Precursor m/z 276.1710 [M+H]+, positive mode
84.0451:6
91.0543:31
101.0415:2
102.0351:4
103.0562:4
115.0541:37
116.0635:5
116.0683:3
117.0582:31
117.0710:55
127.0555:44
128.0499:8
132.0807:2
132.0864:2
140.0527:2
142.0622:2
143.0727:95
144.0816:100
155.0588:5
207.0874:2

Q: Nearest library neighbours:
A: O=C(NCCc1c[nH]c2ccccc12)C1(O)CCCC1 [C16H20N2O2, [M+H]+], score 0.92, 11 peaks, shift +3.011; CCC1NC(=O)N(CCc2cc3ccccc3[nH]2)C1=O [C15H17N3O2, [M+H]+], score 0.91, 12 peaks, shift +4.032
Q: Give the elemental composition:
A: C15H21N3O2
Q: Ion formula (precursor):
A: C15H22N3O2+
Q: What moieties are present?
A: amide, methoxy, primary amine, benzene ring, indole
Q: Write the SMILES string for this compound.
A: c12ccccc1[nH]cc2CCNC(=O)CC(CN)OC
Q: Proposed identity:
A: 4-amino-N-[2-(1H-indol-3-yl)ethyl]-3-methoxybutanamide
Q: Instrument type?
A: Bruker timsTOF Pro 2
Q: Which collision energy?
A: 60 eV
Q: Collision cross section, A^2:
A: 159.2
